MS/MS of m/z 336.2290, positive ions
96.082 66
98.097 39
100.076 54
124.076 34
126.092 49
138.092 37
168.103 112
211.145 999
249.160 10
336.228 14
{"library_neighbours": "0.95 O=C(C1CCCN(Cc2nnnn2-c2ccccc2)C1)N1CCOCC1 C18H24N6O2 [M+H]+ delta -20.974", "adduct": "[M+H]+", "neutral_mass": "335.2209", "formula": "C18H29N3O3", "fragments": "211.145 C11H19N2O2+, 168.103 C9H14NO2+, 126.092 C7H12NO+, 100.076 C5H10NO+, 96.082 C6H10N+", "diagnostic_ions": "100.076 = methylene-morpholinium", "smiles": "CC(C)(C)c1cnc(CN2CCCC(C(=O)N3CCOCC3)C2)o1", "instrument": "Bruker timsTOF Pro 2", "collision_energy": "40 eV", "ccs": "186.8"}
